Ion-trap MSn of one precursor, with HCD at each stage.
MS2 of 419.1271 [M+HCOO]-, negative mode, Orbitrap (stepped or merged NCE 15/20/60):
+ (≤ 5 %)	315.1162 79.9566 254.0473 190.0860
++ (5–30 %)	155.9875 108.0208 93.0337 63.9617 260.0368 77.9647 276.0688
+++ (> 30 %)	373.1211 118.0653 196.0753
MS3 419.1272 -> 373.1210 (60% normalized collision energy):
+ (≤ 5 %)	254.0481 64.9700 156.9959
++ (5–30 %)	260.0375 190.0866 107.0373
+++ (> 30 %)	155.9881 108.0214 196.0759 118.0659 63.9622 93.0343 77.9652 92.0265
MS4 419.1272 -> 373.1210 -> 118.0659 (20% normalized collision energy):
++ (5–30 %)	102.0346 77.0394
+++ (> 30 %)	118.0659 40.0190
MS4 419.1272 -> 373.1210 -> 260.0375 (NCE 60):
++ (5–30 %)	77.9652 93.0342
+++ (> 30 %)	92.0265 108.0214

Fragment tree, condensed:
C20H23N2O6S- -(CH2O2)-> C19H21N2O4S- -(C11H13NO4S)-> C8H8N-
C20H23N2O6S- -(CH2O2)-> C19H21N2O4S- -(C6H11NO)-> C13H10NO3S-
Determine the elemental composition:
C19H22N2O4S
Molecule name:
N-cyclopropyl-2-(4-{[(1-phenylethyl)amino]sulfonyl}phenoxy)acetamide
What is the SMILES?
CC(NS(=O)(=O)c1ccc(OCC(=O)NC2CC2)cc1)c1ccccc1
